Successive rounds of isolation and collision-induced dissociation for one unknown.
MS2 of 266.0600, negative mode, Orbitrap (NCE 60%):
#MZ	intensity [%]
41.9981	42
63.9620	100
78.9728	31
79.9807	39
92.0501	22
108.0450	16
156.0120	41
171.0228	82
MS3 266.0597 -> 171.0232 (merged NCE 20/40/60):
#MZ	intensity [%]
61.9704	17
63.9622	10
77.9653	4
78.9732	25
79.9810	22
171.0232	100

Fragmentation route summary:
C11H12N3O3S- -(C5H5NO)-> C6H7N2O2S-
Precursor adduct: [M-H]-. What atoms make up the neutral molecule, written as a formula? C11H13N3O3S. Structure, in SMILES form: O=S(=O)(Nc1onc(C)c1C)c1ccc(N)cc1. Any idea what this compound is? sulfisoxazole.
